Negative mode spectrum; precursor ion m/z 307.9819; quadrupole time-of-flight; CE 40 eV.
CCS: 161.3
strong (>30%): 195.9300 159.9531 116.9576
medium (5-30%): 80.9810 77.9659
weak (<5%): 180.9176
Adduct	[M-H]-
Neutral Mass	308.9896
Fragments	195.9300 C4H3ClNO2S2-, 159.9531 C4H2NO2S2-, 116.9576 C4H2ClS-, 80.9810 C4HS-, 77.9659 NO2S-
Formula	C10H12ClNO4S2
Rdbe	5
Smiles	O=C(O)C1(NS(=O)(=O)c2ccc(Cl)s2)CCCC1
